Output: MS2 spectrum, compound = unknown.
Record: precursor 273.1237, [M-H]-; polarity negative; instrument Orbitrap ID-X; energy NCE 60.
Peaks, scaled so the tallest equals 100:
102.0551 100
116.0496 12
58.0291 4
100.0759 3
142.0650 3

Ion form [M-H]-; neutral M computed as 273.1237 + 1.0073 = 274.1310.
10 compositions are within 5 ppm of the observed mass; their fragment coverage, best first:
C9H19N6O2P +1.0 ppm, 100%
C15H18N2O3 -2.8 ppm, 100%
C8H15FN8O2 +2.8 ppm, 100%
C10H18F4N2O2 +2.0 ppm, 88%
C7H20ClFN6O2 -3.8 ppm, 88%
Tied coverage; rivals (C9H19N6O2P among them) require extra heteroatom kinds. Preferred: C15H18N2O3, -2.8 ppm, RDBE 8.
Going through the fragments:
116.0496 C8H6N-, loss of C7H11NO3
102.0551 C4H8NO2-, loss of C11H9NO
100.0759 C5H10NO-, loss of C10H7NO2
58.0291 C2H4NO-, loss of C13H13NO2
Candidate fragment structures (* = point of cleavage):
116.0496 *c1c[nH]c2ccccc12
102.0551 *NC(CC)C(=O)O
100.0759 *CC(=O)NC(*)CC
58.0291 *CC(=O)N*
The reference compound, CCC(NC(=O)CCc1c[nH]c2ccccc12)C(=O)O, has the formula C15H18N2O3.
The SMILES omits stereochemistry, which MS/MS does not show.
